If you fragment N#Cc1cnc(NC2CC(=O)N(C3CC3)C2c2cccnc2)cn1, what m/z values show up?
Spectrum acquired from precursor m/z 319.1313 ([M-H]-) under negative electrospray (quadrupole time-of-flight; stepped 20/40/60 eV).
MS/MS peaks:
s [> 30 %]: 119.037 [C5H3N4-] 319.132 [C17H15N6O-] | m [5–30 %]: 92.026 [C4H2N3-] 143.036 [C7H3N4-] 171.032 [C8H3N4O-] | w [≤ 5 %]: 65.015
CCS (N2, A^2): 176.0
